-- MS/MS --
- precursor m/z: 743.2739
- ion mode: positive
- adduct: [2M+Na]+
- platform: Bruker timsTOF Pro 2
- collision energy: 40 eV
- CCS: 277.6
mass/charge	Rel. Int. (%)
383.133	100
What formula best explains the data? C18H21FN4OS. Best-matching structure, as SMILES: O=C(NC(c1nccs1)C1CC1)N1CCN(c2ccccc2F)CC1.
